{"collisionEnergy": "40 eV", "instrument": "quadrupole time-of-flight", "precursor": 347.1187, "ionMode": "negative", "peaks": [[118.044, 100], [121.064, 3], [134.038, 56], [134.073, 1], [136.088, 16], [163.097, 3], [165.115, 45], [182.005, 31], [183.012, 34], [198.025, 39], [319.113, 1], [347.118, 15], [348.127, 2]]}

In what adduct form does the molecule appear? [M-H]-. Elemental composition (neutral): C16H20N4O3S. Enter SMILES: Cc1nc(C2CCN(S(=O)(=O)c3ccc4c(c3)CCO4)CC2)n[nH]1.
